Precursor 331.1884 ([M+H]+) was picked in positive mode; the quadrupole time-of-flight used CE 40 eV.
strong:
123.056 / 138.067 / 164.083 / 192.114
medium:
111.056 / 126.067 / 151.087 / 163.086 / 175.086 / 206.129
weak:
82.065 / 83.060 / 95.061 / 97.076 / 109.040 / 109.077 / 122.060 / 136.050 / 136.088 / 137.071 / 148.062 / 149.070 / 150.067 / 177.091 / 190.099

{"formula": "C16H22N6O2", "groups": "amide; aniline nitrogen; piperidine; pyrazole", "smiles": "Cc1cc(C(=O)NC2CCCN(c3nccn(C)c3=O)C2)n(C)n1"}
